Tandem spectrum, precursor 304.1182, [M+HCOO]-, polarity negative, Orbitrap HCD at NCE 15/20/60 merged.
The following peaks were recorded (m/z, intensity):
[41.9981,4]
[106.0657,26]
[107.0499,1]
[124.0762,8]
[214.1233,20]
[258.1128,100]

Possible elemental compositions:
C8H14FN7O2 (+2.7 ppm), C15H17NO3 (-3.3 ppm), C6H19FN5O3P (-3.7 ppm), C7H19ClFN5O2 (-4.4 ppm); 8 CHNOPSFCl formulas within 5 ppm
Empirical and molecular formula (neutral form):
C15H17NO3
Any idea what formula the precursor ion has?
C16H18NO5-
Major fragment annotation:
258.1128 C15H16NO3-; 214.1233 C14H16NO-; 106.0657 C7H8N-
List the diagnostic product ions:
41.9981 = cyanate
Functional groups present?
carboxylic acid; amide; benzene ring
Suggested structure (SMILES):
Cc1ccc(NC(=O)C2C3CCCC32)cc1C(=O)O
